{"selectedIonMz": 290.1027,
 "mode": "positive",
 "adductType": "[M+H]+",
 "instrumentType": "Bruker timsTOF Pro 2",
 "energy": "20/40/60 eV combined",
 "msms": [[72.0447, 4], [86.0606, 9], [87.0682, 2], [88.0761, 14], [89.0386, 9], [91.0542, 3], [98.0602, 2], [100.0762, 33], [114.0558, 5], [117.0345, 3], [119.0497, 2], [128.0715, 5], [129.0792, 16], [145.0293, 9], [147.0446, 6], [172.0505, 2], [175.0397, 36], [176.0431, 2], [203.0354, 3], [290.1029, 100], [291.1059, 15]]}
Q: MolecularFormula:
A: C15H15NO5
Q: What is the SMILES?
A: O=C(COc1ccc2ccc(=O)oc2c1)N1CCOCC1
Q: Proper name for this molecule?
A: 7-[2-(morpholin-4-yl)-2-oxoethoxy]-2H-chromen-2-one
